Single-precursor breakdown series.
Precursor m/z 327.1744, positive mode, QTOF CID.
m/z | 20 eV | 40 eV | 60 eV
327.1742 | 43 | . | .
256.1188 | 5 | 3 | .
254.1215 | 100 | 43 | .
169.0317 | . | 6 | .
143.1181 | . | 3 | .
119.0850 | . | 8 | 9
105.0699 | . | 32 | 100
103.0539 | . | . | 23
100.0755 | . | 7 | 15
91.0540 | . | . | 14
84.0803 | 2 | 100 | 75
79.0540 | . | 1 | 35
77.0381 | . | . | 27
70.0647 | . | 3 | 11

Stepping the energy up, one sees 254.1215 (C13H20NO2S+) lose its lead to 105.0699 (C8H9+).
Adduct: [M+H]+
Fragments: 254.1215 C13H20NO2S+, 105.0699 C8H9+, 103.0539 C8H7+, 100.0755 C5H10NO+, 91.0540 C7H7+, 84.0803 C5H10N+, 77.0381 C6H5+, 70.0647 C4H8N+
Formula: C16H26N2O3S
Name: 2-{[2-(2,5-dimethylbenzenesulfonyl)ethyl](ethyl)amino}-N-ethylacetamide
Smiles: CCNC(=O)CN(CC)CCS(=O)(=O)c1cc(C)ccc1C
